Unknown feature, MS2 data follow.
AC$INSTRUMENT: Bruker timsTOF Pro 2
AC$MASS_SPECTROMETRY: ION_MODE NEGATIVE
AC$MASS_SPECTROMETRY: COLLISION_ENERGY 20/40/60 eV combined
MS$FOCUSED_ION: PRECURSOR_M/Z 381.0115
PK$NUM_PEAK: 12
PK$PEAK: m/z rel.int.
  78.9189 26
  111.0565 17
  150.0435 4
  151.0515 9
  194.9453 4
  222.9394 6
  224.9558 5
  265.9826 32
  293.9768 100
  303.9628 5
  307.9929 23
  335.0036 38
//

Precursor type [M+HCOO]-; M(neutral) = 381.0115 - 44.9982 = 336.0133 Da.
Elemental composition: C14H13BrN2O3, +7.0 ppm, RDBE 9.
Top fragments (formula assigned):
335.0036 C14H12BrN2O3-, loss of formic acid from the adduct (CH2O2)
307.9929 C13H11BrNO3-, loss of C2H3NO2
293.9768 C12H9BrNO3-, loss of C3H5NO2
265.9826 C11H9BrNO2-, loss of C4H5NO3
224.9558 C9H6BrO2-, loss of C6H8N2O3
222.9394 C9H4BrO2-, loss of C6H10N2O3
151.0515 C7H7N2O2-, loss of C8H7BrO3
111.0565 C5H7N2O-, loss of C10H7BrO4
78.9189 Br-, loss of C15H14N2O5; bromide
Portions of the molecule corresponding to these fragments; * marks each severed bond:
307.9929 *CC1(O)CN(C(=O)C2Cc3cc(Br)ccc3O2)C1
293.9768 *C1(O)CN(C(=O)C2Cc3cc(Br)ccc3O2)C1
265.9826 *CN(C*)C(=O)C1Cc2cc(Br)ccc2O1
224.9558 *C(=O)C1Cc2cc(Br)ccc2O1
Here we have 2-[1-(5-bromo-2,3-dihydro-1-benzofuran-2-carbonyl)-3-hydroxyazetidin-3-yl]acetonitrile, C14H13BrN2O3, whose SMILES is N#CCC1(O)CN(C(=O)C2Cc3cc(Br)ccc3O2)C1.
